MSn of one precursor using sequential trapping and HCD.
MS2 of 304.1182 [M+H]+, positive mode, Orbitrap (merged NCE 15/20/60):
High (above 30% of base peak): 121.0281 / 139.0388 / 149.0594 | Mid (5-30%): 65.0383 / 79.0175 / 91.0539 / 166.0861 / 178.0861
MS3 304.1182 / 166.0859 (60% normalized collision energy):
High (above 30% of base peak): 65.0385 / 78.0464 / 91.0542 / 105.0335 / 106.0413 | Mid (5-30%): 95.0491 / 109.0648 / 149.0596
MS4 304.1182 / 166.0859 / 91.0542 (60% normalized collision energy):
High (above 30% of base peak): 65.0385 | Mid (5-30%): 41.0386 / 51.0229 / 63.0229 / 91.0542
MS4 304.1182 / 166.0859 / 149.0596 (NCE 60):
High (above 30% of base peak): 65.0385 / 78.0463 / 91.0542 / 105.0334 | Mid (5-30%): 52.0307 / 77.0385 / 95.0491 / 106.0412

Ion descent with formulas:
C16H18NO5+, minus C7H6O3 gives C9H12NO2+, minus C2H5NO2 gives C7H7+
C16H18NO5+, minus C7H6O3 gives C9H12NO2+, minus H3N gives C9H9O2+
MolecularFormula:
C16H17NO5
Annotation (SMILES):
COc1ccc(C)cc1C(=O)NCc1cc(C(=O)O)c(C)o1
